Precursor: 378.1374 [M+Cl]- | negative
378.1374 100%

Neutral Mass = 343.1678
Formula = C14H25N5O3S
Precursor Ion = C14H25ClN5O3S-
Instrument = Orbitrap ID-X
Collision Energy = 15% (normalized)
